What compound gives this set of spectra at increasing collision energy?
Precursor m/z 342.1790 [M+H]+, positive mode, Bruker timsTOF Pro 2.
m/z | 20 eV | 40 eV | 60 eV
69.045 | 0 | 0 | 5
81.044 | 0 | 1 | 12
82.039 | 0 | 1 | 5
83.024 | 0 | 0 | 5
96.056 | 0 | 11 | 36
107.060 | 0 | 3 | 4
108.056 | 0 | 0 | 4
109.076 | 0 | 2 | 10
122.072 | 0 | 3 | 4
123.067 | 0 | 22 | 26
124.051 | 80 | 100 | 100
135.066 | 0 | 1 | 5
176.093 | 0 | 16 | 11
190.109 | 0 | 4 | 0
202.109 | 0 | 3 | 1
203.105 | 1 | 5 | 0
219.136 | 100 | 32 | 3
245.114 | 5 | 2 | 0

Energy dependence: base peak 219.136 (C10H15N6+) at low CE -> 124.051 (C5H6N3O+) at high CE.
{"formula": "C15H19N9O", "smiles": "Cc1nc2cncc(N3CCN(C(=O)Nc4ccn(C)n4)CC3)n2n1", "name": "N-(1-methyl-1H-pyrazol-3-yl)-4-{2-methyl-[1,2,4]triazolo[1,5-a]pyrazin-5-yl}piperazine-1-carboxamide"}
